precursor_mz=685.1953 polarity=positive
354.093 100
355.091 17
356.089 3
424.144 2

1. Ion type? [2M+Na]+
2. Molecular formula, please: C13H21N3O3S2
3. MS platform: Bruker timsTOF Pro 2
4. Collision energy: 40 eV
5. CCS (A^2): 254.3
